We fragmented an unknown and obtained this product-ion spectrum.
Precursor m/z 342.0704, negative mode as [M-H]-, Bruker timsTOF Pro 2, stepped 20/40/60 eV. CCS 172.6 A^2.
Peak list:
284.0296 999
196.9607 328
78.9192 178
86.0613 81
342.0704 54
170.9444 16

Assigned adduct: [M-H]-. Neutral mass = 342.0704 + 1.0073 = 343.0777 Da.
Elemental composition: C15H22BrNO3, -1.8 ppm, RDBE 5.
How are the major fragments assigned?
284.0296 C12H15BrNO2-, loss of C3H6O
196.9607 C8H6BrO-, loss of C7H15NO2
86.0613 C4H8NO-, loss of C11H13BrO2
78.9192 Br-, loss of C15H21NO3; bromide
Annotation: CC(C)C(=O)NC(C)c1ccc(Br)cc1OCCCO, C15H22BrNO3
